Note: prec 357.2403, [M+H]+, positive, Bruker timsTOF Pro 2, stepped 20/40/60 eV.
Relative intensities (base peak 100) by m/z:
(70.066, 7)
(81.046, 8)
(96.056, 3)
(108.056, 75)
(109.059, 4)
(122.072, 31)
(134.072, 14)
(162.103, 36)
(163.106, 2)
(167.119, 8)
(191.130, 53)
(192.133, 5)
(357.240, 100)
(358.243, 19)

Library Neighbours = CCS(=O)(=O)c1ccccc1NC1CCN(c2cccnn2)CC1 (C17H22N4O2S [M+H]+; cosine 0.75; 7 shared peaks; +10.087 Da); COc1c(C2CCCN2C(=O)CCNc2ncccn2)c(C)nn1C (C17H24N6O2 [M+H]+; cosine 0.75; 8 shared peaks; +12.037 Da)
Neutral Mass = 356.2325
Candidate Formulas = C19H28N6O (+1.6 ppm), C16H29FN6O2 (-1.6 ppm), C18H32N2O5 (+5.3 ppm); 27 CHNOPSFCl formulas within 10 ppm
Formula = C19H28N6O
Smiles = Cn1nccc1C1OCCCC1CNC1CCN(c2cccnn2)CC1
